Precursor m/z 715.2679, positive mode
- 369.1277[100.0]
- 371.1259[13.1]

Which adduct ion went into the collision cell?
[2M+Na]+
Formula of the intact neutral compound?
C15H26N2O3S2
Peak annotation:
369.1277 C15H26N2NaO3S2+
MS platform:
Bruker timsTOF Pro 2
Energy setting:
40 eV
CCS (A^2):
260.2
